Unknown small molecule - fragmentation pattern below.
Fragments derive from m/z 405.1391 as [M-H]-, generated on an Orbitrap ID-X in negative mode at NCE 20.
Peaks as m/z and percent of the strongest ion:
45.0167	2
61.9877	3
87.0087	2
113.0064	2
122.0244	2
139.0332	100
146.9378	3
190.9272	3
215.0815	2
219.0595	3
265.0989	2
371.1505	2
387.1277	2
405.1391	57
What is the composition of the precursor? C22H21N4O2S-
For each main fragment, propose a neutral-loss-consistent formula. 139.0332 C6H7N2S-
Formula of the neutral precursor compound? C22H22N4O2S
How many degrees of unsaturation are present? 14
Which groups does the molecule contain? amide; thioether; benzene ring; indole; furan; pyrimidine
Connectivity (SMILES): Cc1cc(C)nc(SCc2ccc(C(=O)NCCc3c[nH]c4ccccc34)o2)n1
